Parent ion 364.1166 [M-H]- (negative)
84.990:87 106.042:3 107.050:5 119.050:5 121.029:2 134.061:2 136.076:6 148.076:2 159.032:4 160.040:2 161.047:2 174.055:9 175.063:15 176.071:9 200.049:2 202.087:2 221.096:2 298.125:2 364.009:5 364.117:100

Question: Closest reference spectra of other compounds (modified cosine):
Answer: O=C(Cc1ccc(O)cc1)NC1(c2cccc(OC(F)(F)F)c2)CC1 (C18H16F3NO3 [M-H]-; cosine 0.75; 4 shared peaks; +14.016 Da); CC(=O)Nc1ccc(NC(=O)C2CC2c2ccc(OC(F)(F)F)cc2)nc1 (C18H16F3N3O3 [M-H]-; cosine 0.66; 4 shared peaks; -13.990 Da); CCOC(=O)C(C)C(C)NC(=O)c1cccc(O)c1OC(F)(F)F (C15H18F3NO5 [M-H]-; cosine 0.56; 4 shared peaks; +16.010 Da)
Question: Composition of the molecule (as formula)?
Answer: C19H18F3NO3
Question: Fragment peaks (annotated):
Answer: 176.071 C10H10NO2-, 175.063 C10H9NO2-, 84.990 CF3O-
Question: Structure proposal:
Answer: c1(C2CC2C(=O)N(C)Cc2cccc(O)c2)ccccc1OC(F)(F)F
Question: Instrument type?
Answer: Orbitrap ID-X
Question: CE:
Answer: merged NCE 20/45/60
